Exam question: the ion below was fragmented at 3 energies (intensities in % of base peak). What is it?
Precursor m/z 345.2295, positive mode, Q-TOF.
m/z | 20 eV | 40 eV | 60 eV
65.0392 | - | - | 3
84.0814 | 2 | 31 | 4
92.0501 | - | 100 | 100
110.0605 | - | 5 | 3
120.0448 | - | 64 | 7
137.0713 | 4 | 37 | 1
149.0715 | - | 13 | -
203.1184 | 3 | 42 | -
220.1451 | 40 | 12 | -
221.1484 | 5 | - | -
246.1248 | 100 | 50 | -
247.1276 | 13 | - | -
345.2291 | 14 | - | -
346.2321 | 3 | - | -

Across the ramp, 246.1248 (C13H16N3O2+) is the base peak at the low end and 92.0501 (C6H6N+) at the high end.
- Ion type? [M+H]+
- Which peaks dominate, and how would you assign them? 246.1248 C13H16N3O2+, 220.1451 C12H18N3O+, 203.1184 C12H15N2O+, 149.0715 C8H9N2O+, 137.0713 C7H9N2O+, 120.0448 C7H6NO+, 92.0501 C6H6N+, 84.0814 C5H10N+
- Elemental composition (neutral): C19H28N4O2
- Predicted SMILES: Cc1cccc(C(=O)N2CCC(NC(=O)NC3CCCCC3)CC2)n1
